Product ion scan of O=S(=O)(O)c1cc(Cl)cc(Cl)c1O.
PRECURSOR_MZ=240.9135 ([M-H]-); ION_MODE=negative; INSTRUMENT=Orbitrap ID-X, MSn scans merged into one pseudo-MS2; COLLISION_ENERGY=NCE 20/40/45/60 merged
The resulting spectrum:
```text
> 240.9127(100)
> 160.9565(67)
> 124.9798(14)
> 89.0032(5)
> 79.9571(13)
> 76.9699(2)
```
